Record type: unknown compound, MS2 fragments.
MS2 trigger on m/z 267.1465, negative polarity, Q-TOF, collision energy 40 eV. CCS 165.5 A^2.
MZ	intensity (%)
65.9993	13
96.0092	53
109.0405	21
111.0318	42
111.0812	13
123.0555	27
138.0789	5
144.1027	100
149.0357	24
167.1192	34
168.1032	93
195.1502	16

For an [M-H]- ion, the uncharged species has mass 267.1465 + 1.0073 = 268.1538 Da.
10 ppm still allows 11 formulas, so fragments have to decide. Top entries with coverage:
C12H20N4O3 +0.9 ppm, 100%
C9H21FN4O4 -3.4 ppm, 49%
C7H21ClN8O +4.1 ppm, 64%
C10H19F3N4O +10.0 ppm, 56%
Assigned: C12H20N4O3; ppm error +0.9; rings + double bonds 5.
Fragments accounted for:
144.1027 C7H14NO2-, loss of C5H5N3O
111.0812 C7H11O-, loss of C5H8N4O2
109.0405 C5H5N2O-, loss of C7H14N2O2
96.0092 C4H2NO2-, loss of C8H17N3O
65.9993 C3NO-, loss of C9H19N3O2
These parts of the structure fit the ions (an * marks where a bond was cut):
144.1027 *N(C)C(CC(C)C)C(=O)O
Pretty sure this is (2S)-2-[1-(1-ethyl-1H-1,2,3-triazol-4-yl)-N-methylformamido]-4-methylpentanoic acid, C12H20N4O3, SMILES O=C(O)C(CC(C)C)N(C)C(=O)c1cn(CC)nn1.
